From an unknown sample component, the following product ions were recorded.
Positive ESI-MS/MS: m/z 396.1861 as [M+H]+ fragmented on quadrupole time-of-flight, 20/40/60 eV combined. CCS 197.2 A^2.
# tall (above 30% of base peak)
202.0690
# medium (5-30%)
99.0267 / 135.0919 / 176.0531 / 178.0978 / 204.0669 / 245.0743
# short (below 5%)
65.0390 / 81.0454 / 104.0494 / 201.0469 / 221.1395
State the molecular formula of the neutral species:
C21H25N5OS
Top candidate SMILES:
Cc1nc(-c2ccccc2)sc1C(C)NC(=O)N1CCC(c2ccn[nH]2)CC1
